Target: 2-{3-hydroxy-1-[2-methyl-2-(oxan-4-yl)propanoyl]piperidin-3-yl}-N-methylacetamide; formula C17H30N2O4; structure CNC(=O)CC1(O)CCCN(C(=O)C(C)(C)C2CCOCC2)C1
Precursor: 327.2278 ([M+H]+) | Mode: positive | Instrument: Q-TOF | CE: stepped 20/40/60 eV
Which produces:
81.070 27
82.066 58
83.050 29
83.086 138
96.081 417
109.102 193
124.076 29
126.092 39
127.112 559
155.119 999
173.129 27
327.228 376
Ion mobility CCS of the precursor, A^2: 178.2
